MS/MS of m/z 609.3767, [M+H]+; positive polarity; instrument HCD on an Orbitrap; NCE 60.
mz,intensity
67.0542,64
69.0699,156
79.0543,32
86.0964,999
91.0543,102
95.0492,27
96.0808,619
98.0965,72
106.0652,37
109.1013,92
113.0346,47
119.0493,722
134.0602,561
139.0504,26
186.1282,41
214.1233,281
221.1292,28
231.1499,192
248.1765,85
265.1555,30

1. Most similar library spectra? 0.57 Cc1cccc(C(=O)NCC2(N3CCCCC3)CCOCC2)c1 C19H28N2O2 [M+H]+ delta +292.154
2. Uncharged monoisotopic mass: 608.3686
3. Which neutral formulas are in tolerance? C26H53F4N4O5P (+0.7 ppm), C33H48N6O5 (+1.3 ppm), C31H53FN6OS2 (-2.0 ppm); 142 CHNOPSFCl formulas within 5 ppm
4. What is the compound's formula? C33H48N6O5
5. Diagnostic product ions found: 91.0543 = benzyl/tropylium; 86.0964 = leucine/isoleucine immonium
6. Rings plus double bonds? 13
7. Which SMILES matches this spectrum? C(=O)(NC(CC1CCCCC1)C(=O)NC(C(=O)NCc1cccc(C(=O)N2CCC(CN)CC2)c1)C(C)CC)c1ccno1
